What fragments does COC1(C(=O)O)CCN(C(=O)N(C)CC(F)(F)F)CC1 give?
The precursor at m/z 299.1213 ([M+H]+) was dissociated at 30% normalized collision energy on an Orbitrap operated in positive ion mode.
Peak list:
(82.0649,40) [C5H8N+]
(83.0489,71) [C5H7O+]
(85.0646,37) [C5H9O+]
(90.0349,43)
(99.0439,42) [C5H7O2+]
(110.0599,1000) [C6H8NO+]
(111.0440,63) [C6H7O2+]
(140.0317,779) [C4H5F3NO+]
(154.0496,47) [C7H8NO3+]
(169.0582,53) [C5H8F3N2O+]
(187.0533,46)
(221.0897,290) [C9H12F3N2O+]
(267.0954,26) [C10H14F3N2O3+]
